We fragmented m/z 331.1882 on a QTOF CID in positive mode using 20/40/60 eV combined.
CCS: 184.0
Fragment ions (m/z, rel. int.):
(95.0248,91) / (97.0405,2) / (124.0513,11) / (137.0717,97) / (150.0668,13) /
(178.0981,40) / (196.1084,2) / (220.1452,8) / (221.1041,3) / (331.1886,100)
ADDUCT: [M+H]+
NEUTRAL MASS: 330.1804
CANDIDATE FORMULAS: C16H22N6O2 (+1.5 ppm), C14H27N4O3P (-3.5 ppm), C11H23ClN10 (+4.1 ppm), C18H28F2OS (-6.0 ppm); 36 CHNOPSFCl formulas within 10 ppm
FORMULA: C16H22N6O2
FRAGMENTS: 220.1452 C12H18N3O+, 178.0981 C9H12N3O+, 150.0668 C7H8N3O+, 137.0717 C7H9N2O+, 124.0513 C5H6N3O+, 95.0248 C4H3N2O+
SMILES: CCCn1cc(C(=O)NC2CCCN(c3ncc[nH]c3=O)C2)cn1
